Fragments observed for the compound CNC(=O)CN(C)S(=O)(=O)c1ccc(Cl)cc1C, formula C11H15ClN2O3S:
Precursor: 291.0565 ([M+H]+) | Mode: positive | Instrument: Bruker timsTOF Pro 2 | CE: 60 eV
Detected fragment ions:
strong (>30%): 89.0388 [C7H5+] 90.0462 [C7H6+] 98.9999 125.0156 [C7H6Cl+]
weak (<5%): 63.0232 72.9841
